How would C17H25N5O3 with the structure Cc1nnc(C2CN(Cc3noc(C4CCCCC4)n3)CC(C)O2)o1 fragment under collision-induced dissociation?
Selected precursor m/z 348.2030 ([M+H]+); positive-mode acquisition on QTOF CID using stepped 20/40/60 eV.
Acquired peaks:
• 84.0815 Th / 2.6
• 111.0561 Th / 13.9
• 112.0766 Th / 37.9
• 196.1096 Th / 100.0
• 348.2041 Th / 9.9
